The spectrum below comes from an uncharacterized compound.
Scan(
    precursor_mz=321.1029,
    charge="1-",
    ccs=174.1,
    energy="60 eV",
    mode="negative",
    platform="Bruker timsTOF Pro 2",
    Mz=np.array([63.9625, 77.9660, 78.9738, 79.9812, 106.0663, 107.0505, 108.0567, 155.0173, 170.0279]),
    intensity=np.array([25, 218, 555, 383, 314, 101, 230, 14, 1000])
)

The [M-H]- assignment implies a neutral mass of 321.1029 + 1.0073 = 322.1102 Da.
With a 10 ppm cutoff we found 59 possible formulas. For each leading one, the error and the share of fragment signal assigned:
C14H18N4O3S +0.7 ppm, 100%
C11H19FN4O4S -2.9 ppm, 100%
C12H23N2O4PS -4.5 ppm, 100%
C13H23ClN2O3S -5.0 ppm, 100%
Candidate C14H18N4O3S preferred (+0.7 ppm, RDBE 8); candidates such as C11H19FN4O4S achieve the same coverage only with more heteroatom kinds.
The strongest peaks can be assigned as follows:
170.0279 C7H8NO2S-, loss of C7H9N3O
108.0567 C5H6N3-, loss of C9H11NO3S
79.9812 H2NO2S-, loss of C14H15N3O
78.9738 HNO2S-, loss of C14H16N3O
77.9660 NO2S-, loss of C14H17N3O
Fragment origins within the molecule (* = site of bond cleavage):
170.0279 *NS(=O)(=O)c1ccccc1C
79.9812 *NS(*)(=O)=O
78.9738 *NS(*)(=O)=O
77.9660 *NS(*)(=O)=O
With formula C14H18N4O3S, the structure that explains the spectrum is Cc1ccccc1S(=O)(=O)NCC1CCOC1c1ncn[nH]1.
